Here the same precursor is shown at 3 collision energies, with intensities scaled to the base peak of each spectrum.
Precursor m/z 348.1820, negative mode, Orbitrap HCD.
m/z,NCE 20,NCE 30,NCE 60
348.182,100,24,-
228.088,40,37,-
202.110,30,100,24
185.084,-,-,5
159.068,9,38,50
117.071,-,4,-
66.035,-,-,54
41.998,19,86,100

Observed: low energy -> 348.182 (C20H22N5O-) base peak; high energy -> 41.998 (CNO-) base peak.
What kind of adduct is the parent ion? [M-H]-. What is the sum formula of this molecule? C20H23N5O. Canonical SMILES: CCC(C(=O)NCCNc1ccc(-n2cccc2)nn1)c1ccccc1.
